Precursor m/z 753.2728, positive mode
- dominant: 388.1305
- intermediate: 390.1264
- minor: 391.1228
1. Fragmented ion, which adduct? [2M+Na]+
2. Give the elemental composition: C17H23N3O4S
3. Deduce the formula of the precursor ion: C34H46N6NaO8S2+
4. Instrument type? Bruker timsTOF Pro 2
5. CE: 60 eV
6. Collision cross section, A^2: 256.9
